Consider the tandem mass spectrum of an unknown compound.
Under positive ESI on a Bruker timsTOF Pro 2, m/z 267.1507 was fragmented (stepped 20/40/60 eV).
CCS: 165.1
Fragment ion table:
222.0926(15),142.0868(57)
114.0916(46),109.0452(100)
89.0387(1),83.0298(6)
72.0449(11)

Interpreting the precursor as [M+H]+ gives M = 267.1507 - 1.0073, i.e. 266.1434 Da.
Within 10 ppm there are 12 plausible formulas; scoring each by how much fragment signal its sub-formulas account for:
C14H19FN2O2 +1.4 ppm, 100%
C11H20F2N2O3 -2.9 ppm, 48%
C9H22N4O3S +8.1 ppm, 55%
Under C14H19FN2O2, m/z 109.0452 reads as C7H6F+; under C9H22N4O3S it has no valid formula.
C14H19FN2O2 is favoured by the fragmentation data (+1.4 ppm; RDBE 6).
Top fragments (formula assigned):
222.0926 C12H13FNO2+, loss of dimethylamine or ethylamine (C2H7N)
142.0868 C7H12NO2+, loss of C7H8FN
114.0916 C6H12NO+, loss of C8H8FNO
109.0452 C7H6F+, loss of C7H14N2O2; fluorobenzyl
72.0449 C3H6NO+, loss of C11H14FNO
Annotated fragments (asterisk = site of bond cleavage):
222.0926 *C(=O)CCCC(=O)NCc1ccc(F)cc1
142.0868 *C(=O)CCCC(=O)N(C)C
114.0916 *CCCC(=O)N(C)C
109.0452 *Cc1ccc(F)cc1
Identified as N'-[(4-fluorophenyl)methyl]-N,N-dimethylpentanediamide (C14H19FN2O2); SMILES: CN(C)C(=O)CCCC(=O)NCc1ccc(F)cc1
